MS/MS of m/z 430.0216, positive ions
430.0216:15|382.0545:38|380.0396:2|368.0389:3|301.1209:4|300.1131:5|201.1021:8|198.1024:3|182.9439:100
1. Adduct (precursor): [M+H]+
2. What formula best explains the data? C19H16BrN3O2S
3. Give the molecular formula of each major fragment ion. 382.0545 C19H17BrN3O+; 301.1209 C19H15N3O+; 300.1131 C19H14N3O+; 198.1024 C12H12N3+; 182.9439 C7H4BrO+
4. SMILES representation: [S+]1([O-])Cc2nn(-c3ccc(C)cc3)c(NC(=O)c3ccccc3Br)c2C1
5. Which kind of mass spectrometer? Orbitrap ID-X
6. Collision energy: 30% (normalized)
